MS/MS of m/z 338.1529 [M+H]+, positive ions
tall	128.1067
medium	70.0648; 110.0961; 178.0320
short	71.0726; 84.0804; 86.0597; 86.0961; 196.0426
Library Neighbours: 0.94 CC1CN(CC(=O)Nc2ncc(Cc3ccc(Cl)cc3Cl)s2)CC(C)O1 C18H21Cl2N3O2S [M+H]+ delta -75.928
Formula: C16H23N3O3S
Fragments: 196.0426 C9H10NO2S+; 178.0320 C9H8NOS+; 128.1067 C7H14NO+; 110.0961 C7H12N+; 70.0648 C4H8N+
Smiles: C(C(=O)Nc1sc2c(c1C(N)=O)CCC2)N1CC(C)OC(C)C1
Instrument: Orbitrap ID-X
Collision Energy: NCE 60
